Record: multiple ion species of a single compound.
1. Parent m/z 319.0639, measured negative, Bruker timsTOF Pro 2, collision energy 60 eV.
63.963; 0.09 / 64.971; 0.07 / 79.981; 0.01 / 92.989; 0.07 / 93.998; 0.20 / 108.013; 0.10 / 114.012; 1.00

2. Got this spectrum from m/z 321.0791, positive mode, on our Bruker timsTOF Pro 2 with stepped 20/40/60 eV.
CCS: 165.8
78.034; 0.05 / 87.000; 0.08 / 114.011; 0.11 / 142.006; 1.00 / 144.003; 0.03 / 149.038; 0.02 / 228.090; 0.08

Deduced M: 320.0712 from 319.0639 as [M-H]-; 320.0718 from 321.0791 as [M+H]+.
Q: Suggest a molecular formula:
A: C11H17ClN4O3S
Q: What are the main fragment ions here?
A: from the [M+H]+ precursor, 228.090 C10H15ClN3O+; 142.006 C6H5ClNO+; 114.011 C5H5ClN+; 78.034 C5H4N+
Q: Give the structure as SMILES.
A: CNS(=O)(=O)N1CCN(C(=O)c2cc(Cl)cn2C)CC1
